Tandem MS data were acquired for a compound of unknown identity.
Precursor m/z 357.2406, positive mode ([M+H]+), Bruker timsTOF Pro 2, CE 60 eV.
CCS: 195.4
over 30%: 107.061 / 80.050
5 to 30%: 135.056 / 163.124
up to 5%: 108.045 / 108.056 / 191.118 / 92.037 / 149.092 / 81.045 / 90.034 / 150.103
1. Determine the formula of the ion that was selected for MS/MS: C19H29N6O+
2. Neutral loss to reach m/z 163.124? C9H14N4O
3. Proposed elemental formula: C19H28N6O
4. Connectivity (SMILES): CC(C)Cn1ncc(C(=O)NC2CCN(c3cnn(C)c3)C2)c1C1CC1
